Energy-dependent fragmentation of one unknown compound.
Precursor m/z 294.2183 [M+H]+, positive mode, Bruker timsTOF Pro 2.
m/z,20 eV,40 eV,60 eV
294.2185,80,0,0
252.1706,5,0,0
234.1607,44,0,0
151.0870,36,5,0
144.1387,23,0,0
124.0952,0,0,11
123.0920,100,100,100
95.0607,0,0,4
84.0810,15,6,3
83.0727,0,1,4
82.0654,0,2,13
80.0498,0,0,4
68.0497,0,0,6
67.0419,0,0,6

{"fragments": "234.1607 C13H20N3O+, 151.0870 C8H11N2O+, 144.1387 C8H18NO+, 123.0920 C7H11N2+, 84.0810 C5H10N+, 82.0654 C5H8N+", "formula": "C16H27N3O2", "smiles": "Cc1n[nH]c(C)c1C(C)C(=O)N1CCC(OC(C)C)CC1"}
